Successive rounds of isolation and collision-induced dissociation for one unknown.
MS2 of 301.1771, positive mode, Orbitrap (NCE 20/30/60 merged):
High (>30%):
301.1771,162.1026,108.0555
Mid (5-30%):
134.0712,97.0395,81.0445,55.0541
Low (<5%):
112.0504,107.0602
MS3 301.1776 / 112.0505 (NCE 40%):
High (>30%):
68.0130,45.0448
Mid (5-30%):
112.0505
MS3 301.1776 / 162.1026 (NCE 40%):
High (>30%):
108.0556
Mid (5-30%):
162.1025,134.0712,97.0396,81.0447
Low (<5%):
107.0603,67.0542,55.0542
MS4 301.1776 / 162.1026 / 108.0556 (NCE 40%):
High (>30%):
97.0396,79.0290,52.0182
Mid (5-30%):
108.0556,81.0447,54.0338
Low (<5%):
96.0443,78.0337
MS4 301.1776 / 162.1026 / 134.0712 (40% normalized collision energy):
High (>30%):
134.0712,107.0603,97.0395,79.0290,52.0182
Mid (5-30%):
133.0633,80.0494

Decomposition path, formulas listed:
C15H21N6O+, minus C11H15N3 gives C4H6N3O+
C15H21N6O+, minus C6H9N3O gives C9H12N3+, minus C4H6 gives C5H6N3+
C15H21N6O+, minus C6H9N3O gives C9H12N3+, minus C2H4 gives C7H8N3+
{"adduct": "[M+H]+", "formula": "C15H20N6O", "smiles": "CCOc1cc(NC2CCN(c3cnccn3)CC2)ncn1"}
